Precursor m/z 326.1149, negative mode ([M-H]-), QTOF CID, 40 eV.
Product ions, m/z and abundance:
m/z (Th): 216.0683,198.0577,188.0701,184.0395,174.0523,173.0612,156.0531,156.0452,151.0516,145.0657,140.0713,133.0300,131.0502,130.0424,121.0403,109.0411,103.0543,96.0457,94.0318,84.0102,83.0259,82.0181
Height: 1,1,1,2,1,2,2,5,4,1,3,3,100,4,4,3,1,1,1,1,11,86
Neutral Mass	327.1219
Precursor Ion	C17H16N3O4-
Fragments	131.0502 C9H7O-, 83.0259 C3H3N2O-, 82.0181 C3H2N2O-
Formula	C17H17N3O4
Rdbe	11
Groups	amide; benzene ring; furan; pyrazole
Smiles	Cc1oc2ccccc2c1C(=O)NC1COCC1Oc1cn[nH]c1
Name	2-methyl-N-[(3S,4S)-4-(1H-pyrazol-4-yloxy)oxolan-3-yl]-1-benzofuran-3-carboxamide
